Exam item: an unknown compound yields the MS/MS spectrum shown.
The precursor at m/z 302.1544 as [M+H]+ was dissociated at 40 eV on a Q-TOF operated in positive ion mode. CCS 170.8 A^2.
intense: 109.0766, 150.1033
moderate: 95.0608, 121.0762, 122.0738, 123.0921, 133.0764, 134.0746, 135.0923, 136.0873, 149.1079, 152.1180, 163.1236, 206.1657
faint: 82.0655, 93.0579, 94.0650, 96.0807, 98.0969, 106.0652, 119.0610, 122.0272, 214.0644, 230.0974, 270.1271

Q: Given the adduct [M+H]+, what is the neutral mass? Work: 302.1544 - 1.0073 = 301.1471 Da.
Of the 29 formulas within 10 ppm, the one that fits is C13H23N3O3S (+3.7 ppm, RDBE 4).
Breaking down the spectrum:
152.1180 C8H14N3+, loss of C5H10O3S
150.1033 C8H12N3+, loss of C5H12O3S
136.0873 C7H10N3+, loss of C6H14O3S
123.0921 C7H11N2+, loss of C6H13NO3S
121.0762 C7H9N2+, loss of C6H15NO3S
109.0766 C6H9N2+, loss of C7H15NO3S
95.0608 C5H7N2+, loss of C8H17NO3S
Candidate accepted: COC(C)(C)CS(=O)(=O)N1CCCc2c(cnn2C)C1, C13H23N3O3S.
